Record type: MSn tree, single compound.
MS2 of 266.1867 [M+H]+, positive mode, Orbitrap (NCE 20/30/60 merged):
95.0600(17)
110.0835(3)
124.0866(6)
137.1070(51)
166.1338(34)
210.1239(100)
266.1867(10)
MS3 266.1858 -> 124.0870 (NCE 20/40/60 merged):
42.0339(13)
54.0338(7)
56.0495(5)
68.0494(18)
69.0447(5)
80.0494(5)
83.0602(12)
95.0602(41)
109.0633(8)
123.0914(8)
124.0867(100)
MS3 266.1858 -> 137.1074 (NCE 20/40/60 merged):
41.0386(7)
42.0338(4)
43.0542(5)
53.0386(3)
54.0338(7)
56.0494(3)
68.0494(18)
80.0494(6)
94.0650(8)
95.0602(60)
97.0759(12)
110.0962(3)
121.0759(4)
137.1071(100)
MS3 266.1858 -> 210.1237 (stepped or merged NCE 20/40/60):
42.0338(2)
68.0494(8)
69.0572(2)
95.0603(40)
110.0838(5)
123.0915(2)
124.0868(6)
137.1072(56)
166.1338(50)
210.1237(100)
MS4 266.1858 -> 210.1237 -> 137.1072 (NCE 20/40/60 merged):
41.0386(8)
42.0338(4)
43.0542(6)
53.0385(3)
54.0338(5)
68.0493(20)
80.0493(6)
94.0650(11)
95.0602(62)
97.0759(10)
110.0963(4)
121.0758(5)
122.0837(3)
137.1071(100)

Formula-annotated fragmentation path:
C14H24N3O2+ -(C8H14O2)-> C6H10N3+
C14H24N3O2+ -(C6H11NO2)-> C8H13N2+
C14H24N3O2+ -(C4H8)-> C10H16N3O2+ -(C2H3NO2)-> C8H13N2+
1. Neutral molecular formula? C14H23N3O2
2. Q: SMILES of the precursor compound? CC(C)c1n[nH]c2c1CN(C(=O)OC(C)(C)C)CC2
